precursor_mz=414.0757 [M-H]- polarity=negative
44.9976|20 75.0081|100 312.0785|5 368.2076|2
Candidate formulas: C21H18ClNO6 (+1.7 ppm), C20H18NO7P (+2.1 ppm), C10H17ClF2N9O3P (-4.5 ppm), C10H17F4N3O10 (-4.9 ppm); 115 CHNOPSFCl formulas within 5 ppm
Proposed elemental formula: C21H18ClNO6
Rings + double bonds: 13
What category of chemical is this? Benzoylindoles
Groups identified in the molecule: carboxylic acid, ester, methoxy, benzene ring, indole, aryl chloride
Record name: acemetacin
What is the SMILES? Cc1c(CC(=O)OCC(=O)O)c2cc(OC)ccc2n1C(=O)c1ccc(Cl)cc1
MS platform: Orbitrap ID-X
Energy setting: 20% (normalized)
